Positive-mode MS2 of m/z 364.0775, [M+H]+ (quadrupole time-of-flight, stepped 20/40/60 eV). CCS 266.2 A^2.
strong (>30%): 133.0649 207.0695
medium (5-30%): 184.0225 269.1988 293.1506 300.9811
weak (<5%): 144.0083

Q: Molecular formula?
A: C18H18ClNO3S
Q: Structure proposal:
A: Cc1cc(C)cc(C(=O)N(C)C2CS(=O)(=O)c3ccc(Cl)cc32)c1
